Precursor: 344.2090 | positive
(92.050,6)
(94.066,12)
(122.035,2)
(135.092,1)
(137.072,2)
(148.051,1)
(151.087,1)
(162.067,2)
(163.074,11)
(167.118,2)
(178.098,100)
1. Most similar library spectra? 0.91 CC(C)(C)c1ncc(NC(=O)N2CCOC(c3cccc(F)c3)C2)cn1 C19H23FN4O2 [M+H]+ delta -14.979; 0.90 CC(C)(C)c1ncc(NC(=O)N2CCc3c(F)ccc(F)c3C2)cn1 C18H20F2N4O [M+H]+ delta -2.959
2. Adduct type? [M+H]+
3. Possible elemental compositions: C9H27FN9O2P (+2.3 ppm), C18H25N5O2 (+2.6 ppm), C12H27F2N5O4 (-4.0 ppm), C15H31F2NO3S (+7.1 ppm), C12H30ClN5O4 (+9.0 ppm); 28 CHNOPSFCl formulas within 10 ppm
4. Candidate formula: C18H25N5O2
5. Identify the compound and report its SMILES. COCCN(Cc1cccnc1)C(=O)Nc1cnc(C(C)(C)C)nc1
6. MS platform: Bruker timsTOF Pro 2
7. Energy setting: 40 eV
8. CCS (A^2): 192.0
